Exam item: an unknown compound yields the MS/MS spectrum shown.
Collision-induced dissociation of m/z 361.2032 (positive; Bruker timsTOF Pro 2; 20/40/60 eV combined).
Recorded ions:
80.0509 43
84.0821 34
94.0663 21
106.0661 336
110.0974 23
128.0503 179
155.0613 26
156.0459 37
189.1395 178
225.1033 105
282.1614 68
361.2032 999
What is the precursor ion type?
[M+H]+
Which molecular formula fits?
C22H24N4O
Functional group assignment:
amide, tertiary amine, benzene ring, pyridine, piperidine
Connectivity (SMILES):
n1ccc2ccccc2c1C(=O)NC1CCN(C(C)c2ccncc2)CC1
